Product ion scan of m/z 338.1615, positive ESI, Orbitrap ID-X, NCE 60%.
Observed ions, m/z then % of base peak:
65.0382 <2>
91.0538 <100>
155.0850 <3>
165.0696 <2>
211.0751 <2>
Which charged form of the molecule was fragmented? [M+H]+
Formula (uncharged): C18H19N5O2
What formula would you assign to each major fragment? 91.0538 C7H7+
Which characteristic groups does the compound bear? amide, benzene ring
What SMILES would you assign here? CCCn1nnc(NC(=O)c2cccc(OCc3ccccc3)c2)n1
